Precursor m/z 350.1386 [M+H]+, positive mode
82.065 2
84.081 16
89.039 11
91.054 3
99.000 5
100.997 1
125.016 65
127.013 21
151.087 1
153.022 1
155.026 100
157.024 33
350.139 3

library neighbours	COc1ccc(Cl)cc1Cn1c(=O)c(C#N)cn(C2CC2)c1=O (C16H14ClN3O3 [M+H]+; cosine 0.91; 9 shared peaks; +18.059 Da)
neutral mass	349.1306
candidate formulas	C16H20ClN5O2 (+2.2 ppm), C15H25Cl2N3O2 (-3.0 ppm), C9H25ClN5O5P (+9.0 ppm); 71 CHNOPSFCl formulas within 10 ppm
formula	C16H20ClN5O2
groups	amide, methoxy, secondary amine, benzene ring, piperidine, aryl chloride
smiles	COc1cc(Cl)ccc1CNC(=O)c1cn(C2CCNCC2)nn1
name	N-[(4-chloro-2-methoxyphenyl)methyl]-1-(piperidin-4-yl)-1H-1,2,3-triazole-4-carboxamide
instrument	Bruker timsTOF Pro 2
collision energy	20/40/60 eV combined
ccs	189.3
